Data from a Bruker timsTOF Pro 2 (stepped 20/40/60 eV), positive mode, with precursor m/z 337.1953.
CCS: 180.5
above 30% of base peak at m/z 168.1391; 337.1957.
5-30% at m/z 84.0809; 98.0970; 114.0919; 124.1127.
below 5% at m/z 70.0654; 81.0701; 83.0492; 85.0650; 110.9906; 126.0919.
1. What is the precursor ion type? [M+H]+
2. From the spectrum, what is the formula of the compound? C18H28N2O2S
3. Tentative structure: CCCN(C(=O)c1cccs1)C1CCN(CC2CCCO2)CC1
